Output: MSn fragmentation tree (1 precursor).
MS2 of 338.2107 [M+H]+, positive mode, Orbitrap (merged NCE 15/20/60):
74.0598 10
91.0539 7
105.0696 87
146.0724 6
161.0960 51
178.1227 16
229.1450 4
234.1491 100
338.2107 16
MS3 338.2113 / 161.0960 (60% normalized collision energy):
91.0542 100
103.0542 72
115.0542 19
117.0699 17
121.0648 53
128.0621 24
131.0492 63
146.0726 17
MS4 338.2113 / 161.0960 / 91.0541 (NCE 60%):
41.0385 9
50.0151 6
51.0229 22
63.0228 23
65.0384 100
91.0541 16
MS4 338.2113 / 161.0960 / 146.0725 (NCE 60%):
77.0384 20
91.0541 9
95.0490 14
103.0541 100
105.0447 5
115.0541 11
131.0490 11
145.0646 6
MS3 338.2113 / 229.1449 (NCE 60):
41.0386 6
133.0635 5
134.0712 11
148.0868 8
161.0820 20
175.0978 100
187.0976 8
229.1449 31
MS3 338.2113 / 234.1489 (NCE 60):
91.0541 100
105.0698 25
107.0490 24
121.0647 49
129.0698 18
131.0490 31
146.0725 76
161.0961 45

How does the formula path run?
C22H28NO2+, minus C11H15NO gives C11H13O+, minus C4H6O gives C7H7+
C22H28NO2+, minus C11H15NO gives C11H13O+, minus CH3 gives C10H10O+
C22H28NO2+, minus C7H9O gives C15H19NO+
C22H28NO2+, minus C8H8 gives C14H20NO2+
formula	C22H27NO2
smiles	CCC(=O)N(C1CCc2c(cccc2OC)C1)C(C)c1ccccc1
